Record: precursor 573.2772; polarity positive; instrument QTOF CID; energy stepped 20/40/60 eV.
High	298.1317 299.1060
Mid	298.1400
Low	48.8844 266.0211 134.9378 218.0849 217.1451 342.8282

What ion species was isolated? [2M+Na]+
Empirical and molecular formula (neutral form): C12H19F2N3O2
